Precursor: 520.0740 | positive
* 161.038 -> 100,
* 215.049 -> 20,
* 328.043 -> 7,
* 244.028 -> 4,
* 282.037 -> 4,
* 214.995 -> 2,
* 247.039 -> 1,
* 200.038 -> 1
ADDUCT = [M+H]+
NEUTRAL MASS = 519.0665
FORMULA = C16H21N7O7S3
FRAGMENTS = 161.038 C5H9N2O2S+
GROUPS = carboxylic acid; amide; lactam; methoxy; primary amine; thioether
SMILES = COC1(NC(=O)CSCC(N)C(=O)O)C(=O)N2C(C(=O)O)=C(CSc3nnnn3C)CSC21
NAME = Cefminox
INSTRUMENT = Orbitrap ID-X
COLLISION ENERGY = NCE 15
